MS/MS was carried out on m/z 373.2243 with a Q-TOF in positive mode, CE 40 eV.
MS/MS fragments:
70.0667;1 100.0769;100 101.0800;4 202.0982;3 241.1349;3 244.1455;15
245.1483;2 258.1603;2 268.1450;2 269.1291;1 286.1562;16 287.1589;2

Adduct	[M+H]+
Fragments	286.1562 C16H20N3O2+; 244.1455 C14H18N3O+; 202.0982 C11H12N3O+; 100.0769 C5H10NO+
Formula	C20H28N4O3
Smiles	N#Cc1c2c(n(CC3CCCO3)c1NC(=O)CN1CCOCC1)CCCC2
